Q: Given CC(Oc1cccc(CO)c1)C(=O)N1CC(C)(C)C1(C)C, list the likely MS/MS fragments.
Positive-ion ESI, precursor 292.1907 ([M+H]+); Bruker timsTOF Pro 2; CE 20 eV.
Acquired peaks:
- dominant: 151.076 190.087 217.159 292.192
- intermediate: 121.065 133.065 135.081 147.081 161.096 162.092 173.097 178.088 208.098 218.118 274.181
- minor: 263.165
